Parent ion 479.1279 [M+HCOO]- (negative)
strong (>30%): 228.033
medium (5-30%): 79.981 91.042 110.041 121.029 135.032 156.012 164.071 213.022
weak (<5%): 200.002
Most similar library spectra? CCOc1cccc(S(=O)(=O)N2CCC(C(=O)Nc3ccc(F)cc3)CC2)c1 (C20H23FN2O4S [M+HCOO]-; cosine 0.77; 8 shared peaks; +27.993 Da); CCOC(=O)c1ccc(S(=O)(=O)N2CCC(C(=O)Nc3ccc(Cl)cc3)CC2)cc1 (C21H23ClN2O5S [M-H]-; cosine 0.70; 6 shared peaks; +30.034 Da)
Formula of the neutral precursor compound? C21H23FN2O5S
Top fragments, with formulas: 228.033 C9H10NO4S-; 213.022 C9H9O4S-; 200.002 C7H6NO4S-; 156.012 C6H6NO2S-; 121.029 C7H5O2-; 110.041 C6H5FN-; 91.042 C6H5N-; 79.981 H2NO2S-
Annotated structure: CCOC(=O)c1cccc(S(=O)(=O)N2CCC(C(=O)Nc3ccc(F)cc3)CC2)c1
Instrument: Orbitrap ID-X
Which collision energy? NCE 60
